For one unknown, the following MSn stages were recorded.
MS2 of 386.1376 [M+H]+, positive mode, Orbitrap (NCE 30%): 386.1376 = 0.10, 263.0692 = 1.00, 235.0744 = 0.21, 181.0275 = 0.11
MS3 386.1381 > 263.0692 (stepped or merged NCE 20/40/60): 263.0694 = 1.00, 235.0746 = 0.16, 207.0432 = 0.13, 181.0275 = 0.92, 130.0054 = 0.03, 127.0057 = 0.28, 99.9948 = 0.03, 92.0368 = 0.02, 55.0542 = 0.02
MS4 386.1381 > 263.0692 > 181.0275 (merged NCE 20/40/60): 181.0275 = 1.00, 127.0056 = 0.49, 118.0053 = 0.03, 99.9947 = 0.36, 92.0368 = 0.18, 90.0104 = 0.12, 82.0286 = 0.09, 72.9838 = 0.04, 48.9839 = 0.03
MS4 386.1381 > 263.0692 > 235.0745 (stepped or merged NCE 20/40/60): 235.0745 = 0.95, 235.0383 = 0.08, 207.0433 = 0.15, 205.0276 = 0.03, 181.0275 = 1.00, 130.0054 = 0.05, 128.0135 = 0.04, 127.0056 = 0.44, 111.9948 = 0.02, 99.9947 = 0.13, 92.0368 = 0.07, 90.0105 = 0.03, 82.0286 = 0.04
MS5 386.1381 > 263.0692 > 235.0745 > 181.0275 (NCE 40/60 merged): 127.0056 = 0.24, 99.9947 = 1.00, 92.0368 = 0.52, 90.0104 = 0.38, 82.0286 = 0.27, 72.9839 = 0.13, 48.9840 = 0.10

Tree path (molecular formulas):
C19H21ClN5O2+ -(C7H9NO)-> C12H12ClN4O+ -(C5H6O)-> C7H6ClN4+
C19H21ClN5O2+ -(C7H9NO)-> C12H12ClN4O+ -(CO)-> C11H12ClN4+ -(C4H6)-> C7H6ClN4+
Suggest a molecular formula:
C19H20ClN5O2
Known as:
1-{8-CHLORO-[1,2,4]TRIAZOLO[4,3-A]PYRIDIN-3-YL}-N-(3-METHOXYPHENYL)PIPERIDINE-4-CARBOXAMIDE
Molecular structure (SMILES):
COc1cccc(NC(=O)C2CCN(c3nnc4c(Cl)cccn34)CC2)c1
